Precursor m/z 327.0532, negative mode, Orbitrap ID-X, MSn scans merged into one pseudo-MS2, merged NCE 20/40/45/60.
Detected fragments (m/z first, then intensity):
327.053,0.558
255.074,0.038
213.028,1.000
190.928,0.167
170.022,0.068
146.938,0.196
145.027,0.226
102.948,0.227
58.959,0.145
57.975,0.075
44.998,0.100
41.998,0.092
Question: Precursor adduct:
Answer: [M-H]-
Question: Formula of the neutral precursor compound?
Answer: C13H11F3N4OS
Question: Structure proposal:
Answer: O=C(Nc1nnc2n1CCCS2)c1cccc(C(F)(F)F)c1
